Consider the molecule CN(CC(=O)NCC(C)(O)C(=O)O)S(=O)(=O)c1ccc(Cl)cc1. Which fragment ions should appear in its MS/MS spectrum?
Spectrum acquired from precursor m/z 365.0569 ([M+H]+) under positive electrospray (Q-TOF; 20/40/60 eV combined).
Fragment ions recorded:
**over 30%** 111.0000 [C6H4Cl+], 218.0040 [C8H9ClNO2S+], 174.9618 [C6H4ClO2S+], 319.0519 [C12H16ClN2O4S+]
**5 to 30%** 139.0062, 365.0578 [C13H18ClN2O6S+], 75.0232 [C6H3+]
**up to 5%** 127.0868 [C6H11N2O+], 347.0469 [C13H16ClN2O5S+], 74.0158 [C6H2+], 236.0151
